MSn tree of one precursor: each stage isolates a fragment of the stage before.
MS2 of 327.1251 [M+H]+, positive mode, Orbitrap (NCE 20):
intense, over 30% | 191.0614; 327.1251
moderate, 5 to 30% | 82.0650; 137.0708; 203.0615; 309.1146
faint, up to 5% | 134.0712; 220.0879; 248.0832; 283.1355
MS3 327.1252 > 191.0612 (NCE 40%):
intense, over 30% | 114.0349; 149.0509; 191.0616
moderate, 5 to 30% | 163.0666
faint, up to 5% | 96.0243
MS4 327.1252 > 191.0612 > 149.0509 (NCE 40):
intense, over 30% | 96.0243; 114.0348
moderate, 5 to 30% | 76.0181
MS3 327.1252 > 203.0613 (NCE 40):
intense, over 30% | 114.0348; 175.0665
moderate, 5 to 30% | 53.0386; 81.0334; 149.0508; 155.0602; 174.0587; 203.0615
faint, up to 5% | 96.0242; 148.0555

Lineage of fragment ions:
C17H16FN4O2+ -(C7H8N2O)-> C10H8FN2O+ -(C2H2O)-> C8H6FN2+
C17H16FN4O2+ -(C6H8N2O)-> C11H8FN2O+
1. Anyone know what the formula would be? C17H15FN4O2
2. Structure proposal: O=C(Cn1cccc1)N1CCc2nc3ccc(F)cn3c(=O)c2C1
